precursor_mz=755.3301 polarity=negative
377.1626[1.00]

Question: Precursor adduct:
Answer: [2M-H]-
Question: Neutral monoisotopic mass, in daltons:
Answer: 378.1692
Question: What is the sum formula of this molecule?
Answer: C21H22N4O3
Question: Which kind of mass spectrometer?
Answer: Bruker timsTOF Pro 2
Question: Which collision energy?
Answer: 40 eV
Question: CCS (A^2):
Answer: 261.1
